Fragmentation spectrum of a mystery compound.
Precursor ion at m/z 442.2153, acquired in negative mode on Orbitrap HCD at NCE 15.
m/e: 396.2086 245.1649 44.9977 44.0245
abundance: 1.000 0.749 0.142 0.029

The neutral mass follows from [M+HCOO]- as 442.2153 - 44.9982 = 397.2171 Da.
28 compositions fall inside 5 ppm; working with C23H28FN3O2 (+1.4 ppm; RDBE 11).
Fragment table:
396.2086 C23H27FN3O2-, loss of formic acid from the adduct (CH2O2)
245.1649 C15H21N2O-, loss of C9H8FNO3
These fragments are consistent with N1-(3-FLUORO-4-METHYLPHENYL)-4-METHYL-N4-[(4-METHYLPHENYL)METHYL]PIPERIDINE-1,4-DICARBOXAMIDE, C23H28FN3O2 (Cc1ccc(CNC(=O)C2(C)CCN(C(=O)Nc3ccc(C)c(F)c3)CC2)cc1).
